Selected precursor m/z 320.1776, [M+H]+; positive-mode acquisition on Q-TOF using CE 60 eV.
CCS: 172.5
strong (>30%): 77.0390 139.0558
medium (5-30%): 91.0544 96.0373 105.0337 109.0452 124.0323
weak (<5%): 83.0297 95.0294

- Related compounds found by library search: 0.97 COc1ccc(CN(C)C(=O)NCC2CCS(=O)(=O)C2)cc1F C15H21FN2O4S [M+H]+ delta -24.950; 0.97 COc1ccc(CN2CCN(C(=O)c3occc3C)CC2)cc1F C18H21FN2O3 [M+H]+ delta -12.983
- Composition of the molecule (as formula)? C17H22FN3O2
- What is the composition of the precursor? C17H23FN3O2+
- Deduced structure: COc1ccc(CN2CCOC(Cn3cc(C)cn3)C2)cc1F
